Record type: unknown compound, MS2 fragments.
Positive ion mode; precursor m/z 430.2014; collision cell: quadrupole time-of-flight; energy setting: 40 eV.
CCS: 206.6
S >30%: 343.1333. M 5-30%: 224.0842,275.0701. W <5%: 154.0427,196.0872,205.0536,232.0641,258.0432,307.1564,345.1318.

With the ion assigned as [M+H]+, the free molecule has mass 430.2014 - 1.0073 = 429.1941.
Accurate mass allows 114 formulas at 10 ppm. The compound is C22H28ClN5O2 (+2.3 ppm, 11 rings plus double bonds).
MS2 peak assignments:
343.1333 C18H20ClN4O+, loss of morpholine (C4H9NO)
275.0701 C13H12ClN4O+, loss of C9H17NO
258.0432 C13H9ClN3O+, loss of C9H20N2O
232.0641 C12H11ClN3+, loss of C10H18N2O2
224.0842 C12H15ClNO+, loss of C10H14N4O
Assigned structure O=C(NC1CCCC1)c1ccc(NCC(c2ccccc2Cl)N2CCOCC2)nn1; molecular formula C22H28ClN5O2.
